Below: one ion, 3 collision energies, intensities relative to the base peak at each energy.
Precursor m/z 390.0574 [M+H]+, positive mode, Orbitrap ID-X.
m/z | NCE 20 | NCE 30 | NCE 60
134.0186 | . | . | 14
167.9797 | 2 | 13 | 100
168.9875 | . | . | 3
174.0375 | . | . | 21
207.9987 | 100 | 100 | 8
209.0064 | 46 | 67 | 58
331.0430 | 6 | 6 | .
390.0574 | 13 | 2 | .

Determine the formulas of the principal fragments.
207.9987 C10H7ClNS+; 174.0375 C10H8NS+
Molecular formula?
C19H16ClNO4S
Write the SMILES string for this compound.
c1cc(OCC(=O)O)c(C)cc1OCc1nc(-c2ccccc2Cl)cs1
